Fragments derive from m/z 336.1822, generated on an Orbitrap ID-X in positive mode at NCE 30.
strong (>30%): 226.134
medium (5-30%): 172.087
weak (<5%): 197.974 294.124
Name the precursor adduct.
[M+H]+
Give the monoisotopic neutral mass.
335.1746
Possible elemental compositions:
C19H21N5O (+0.9 ppm), C16H30FNOS2 (-1.1 ppm), C15H26FNO6 (+1.5 ppm); 14 CHNOPSFCl formulas within 5 ppm
Molecular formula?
C19H21N5O
Neutral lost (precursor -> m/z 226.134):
C5H6N2O
Canonical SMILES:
Cc1cnc(OCC2CCCN(c3cnc4ccccc4n3)C2)nc1
